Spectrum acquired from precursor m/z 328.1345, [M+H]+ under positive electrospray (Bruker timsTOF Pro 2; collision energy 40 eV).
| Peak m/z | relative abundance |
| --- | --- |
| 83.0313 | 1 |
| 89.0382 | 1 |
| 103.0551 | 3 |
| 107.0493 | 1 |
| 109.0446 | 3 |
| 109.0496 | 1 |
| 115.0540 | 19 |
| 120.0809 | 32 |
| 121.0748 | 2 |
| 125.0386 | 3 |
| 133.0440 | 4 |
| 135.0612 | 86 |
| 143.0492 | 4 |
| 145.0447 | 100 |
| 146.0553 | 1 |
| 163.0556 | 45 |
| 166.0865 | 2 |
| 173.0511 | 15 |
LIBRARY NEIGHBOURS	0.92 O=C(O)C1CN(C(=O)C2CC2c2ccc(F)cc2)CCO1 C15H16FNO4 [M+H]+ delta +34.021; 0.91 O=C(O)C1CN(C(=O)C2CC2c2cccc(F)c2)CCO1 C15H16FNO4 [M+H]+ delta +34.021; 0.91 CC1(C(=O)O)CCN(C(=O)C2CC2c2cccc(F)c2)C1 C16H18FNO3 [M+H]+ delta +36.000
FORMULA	C19H18FNO3
PRECURSOR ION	C19H19FNO3+
FRAGMENTS	163.0556 C10H8FO+, 145.0447 C10H6F+, 143.0492 C10H7O+, 135.0612 C9H8F+, 133.0440 C9H6F+, 120.0809 C8H10N+, 115.0540 C9H7+
GROUPS	carboxylic acid; amide; benzene ring; aryl fluoride
SMILES	O=C(O)C(Cc1ccccc1)NC(=O)C1CC1c1ccc(F)cc1
